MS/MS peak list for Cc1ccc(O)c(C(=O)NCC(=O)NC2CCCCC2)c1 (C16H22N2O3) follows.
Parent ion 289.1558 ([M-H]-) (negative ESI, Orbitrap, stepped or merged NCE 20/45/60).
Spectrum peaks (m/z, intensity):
> 30 %: 107.050 [C7H7O-]	289.156 [C16H21N2O3-]. 5–30 %: 74.024	116.050 [C8H6N-]	135.044 [C8H7O2-]	155.118 [C8H15N2O-]	164.071 [C9H10NO2-]	232.134. ≤ 5 %: 41.998 [CNO-]	73.040 [C2H5N2O-]	118.066 [C8H8N-]	132.045 [C8H6NO-]	146.060 [C9H8NO-].
